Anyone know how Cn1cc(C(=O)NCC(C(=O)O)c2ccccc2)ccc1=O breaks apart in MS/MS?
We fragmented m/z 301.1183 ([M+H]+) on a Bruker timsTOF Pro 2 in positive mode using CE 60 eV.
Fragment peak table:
HIGH (>30%):
109.053 [C6H7NO+]
MID (5-30%):
80.051 [C5H6N+] 108.045 [C6H6NO+] 165.067 [C8H9N2O2+] 81.058 [C5H7N+] 150.043 [C7H6N2O2+] 138.056 [C7H8NO2+] 136.040 [C7H6NO2+]
LOW (<5%):
137.072 [C7H9N2O+] 78.034 [C5H4N+] 81.034 91.043 [C6H5N+]
CCS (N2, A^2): 174.4
